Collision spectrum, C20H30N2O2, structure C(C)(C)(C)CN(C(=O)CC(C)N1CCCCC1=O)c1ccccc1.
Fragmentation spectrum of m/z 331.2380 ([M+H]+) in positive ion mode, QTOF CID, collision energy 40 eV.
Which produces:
126.092 100
100.076 50
168.103 29
98.097 14
162.092 9
232.171 3
